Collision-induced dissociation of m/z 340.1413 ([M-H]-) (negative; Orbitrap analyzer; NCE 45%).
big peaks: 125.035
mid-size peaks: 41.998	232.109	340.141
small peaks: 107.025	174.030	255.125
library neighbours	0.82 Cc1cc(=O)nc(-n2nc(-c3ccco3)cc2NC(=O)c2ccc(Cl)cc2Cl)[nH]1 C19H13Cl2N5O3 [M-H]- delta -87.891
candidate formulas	C17H19N5O3 (-0.6 ppm), C13H23F3N3O2P (+1.7 ppm), C16H23NO7 (+3.3 ppm), C14H25F2NO4S (+3.9 ppm); 21 CHNOPSFCl formulas within 5 ppm
formula	C17H19N5O3
precursor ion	C17H18N5O3-
diagnostic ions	41.998 = cyanate
smiles	Cc1cc(=O)nc(-n2nc(-c3ccco3)cc2NC(=O)C(C)(C)C)[nH]1
